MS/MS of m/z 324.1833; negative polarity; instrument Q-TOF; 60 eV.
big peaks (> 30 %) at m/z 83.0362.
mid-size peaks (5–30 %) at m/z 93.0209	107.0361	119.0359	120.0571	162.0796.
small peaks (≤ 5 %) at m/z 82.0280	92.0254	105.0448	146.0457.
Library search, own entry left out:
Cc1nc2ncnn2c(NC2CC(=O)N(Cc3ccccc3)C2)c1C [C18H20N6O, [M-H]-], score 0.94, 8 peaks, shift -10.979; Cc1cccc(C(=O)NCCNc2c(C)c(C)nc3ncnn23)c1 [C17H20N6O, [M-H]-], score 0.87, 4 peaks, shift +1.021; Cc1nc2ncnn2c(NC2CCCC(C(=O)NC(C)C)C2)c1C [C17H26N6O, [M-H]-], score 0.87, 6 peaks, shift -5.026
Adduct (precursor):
[M-H]-
Mass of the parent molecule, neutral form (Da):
325.1903
Give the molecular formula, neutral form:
C18H23N5O
Write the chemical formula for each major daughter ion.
162.0796 C7H8N5-
Sum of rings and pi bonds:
10
Write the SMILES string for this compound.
O(Cc1ccccc1CNc1c(C)c(C)nc2ncnn12)C(C)C
